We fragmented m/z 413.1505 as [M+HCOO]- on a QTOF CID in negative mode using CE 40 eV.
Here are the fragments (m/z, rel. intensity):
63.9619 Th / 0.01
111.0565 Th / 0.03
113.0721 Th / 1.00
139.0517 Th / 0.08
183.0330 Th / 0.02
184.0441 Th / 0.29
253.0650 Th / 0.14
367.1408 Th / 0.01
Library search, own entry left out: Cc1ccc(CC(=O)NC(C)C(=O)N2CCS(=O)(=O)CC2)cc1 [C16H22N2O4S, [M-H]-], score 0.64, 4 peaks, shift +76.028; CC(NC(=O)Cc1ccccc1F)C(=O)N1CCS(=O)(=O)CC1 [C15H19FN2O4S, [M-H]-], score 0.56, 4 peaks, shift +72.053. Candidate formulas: C16H24N4O4S (+1.3 ppm), C11H19F3N8O3 (-2.5 ppm), C14H21FN8OS (-5.5 ppm); 81 CHNOPSFCl formulas within 10 ppm. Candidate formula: C16H24N4O4S. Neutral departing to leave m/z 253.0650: C6H12N2O3. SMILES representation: CC(NC(=O)NCC1CCC(=O)N1)c1ccc(S(=O)(=O)N(C)C)cc1. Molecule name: 1-{1-[4-(dimethylsulfamoyl)phenyl]ethyl}-3-{[(2S)-5-oxopyrrolidin-2-yl]methyl}urea.
